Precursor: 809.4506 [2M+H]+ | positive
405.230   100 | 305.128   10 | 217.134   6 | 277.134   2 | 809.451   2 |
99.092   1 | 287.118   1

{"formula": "C24H28N4O2", "groups": "amide, lactam, tertiary amine, benzene ring, piperazine, pyrrolidine", "smiles": "c1ccc2c(c1)C1(CCN(C(=O)c3ccc(CN4CCN(C)CC4)cc3)C1)C(=O)N2", "instrument": "Bruker timsTOF Pro 2", "collision_energy": "20/40/60 eV combined", "ccs": "287.6"}
